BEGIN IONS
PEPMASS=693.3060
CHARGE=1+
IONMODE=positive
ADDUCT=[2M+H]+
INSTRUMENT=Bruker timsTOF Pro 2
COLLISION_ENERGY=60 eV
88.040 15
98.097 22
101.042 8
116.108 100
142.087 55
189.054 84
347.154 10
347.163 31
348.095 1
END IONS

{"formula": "C16H21F3N2O3", "smiles": "COc1ccc(C(NC(=O)N2CCCC(CO)C2)C(F)(F)F)cc1"}
